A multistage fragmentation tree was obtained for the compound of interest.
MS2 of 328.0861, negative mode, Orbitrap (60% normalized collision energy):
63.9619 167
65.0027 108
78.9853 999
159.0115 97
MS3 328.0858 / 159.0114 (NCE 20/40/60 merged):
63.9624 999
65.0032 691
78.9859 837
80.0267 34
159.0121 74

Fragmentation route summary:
C14H18NO6S-, minus C8H11NO3 gives C6H7O3S-
Ion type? [M-H]-. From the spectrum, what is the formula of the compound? C14H19NO6S. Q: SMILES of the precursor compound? Cc1oc(C(=O)N2CCCCC2CC(=O)O)cc1S(C)(=O)=O.
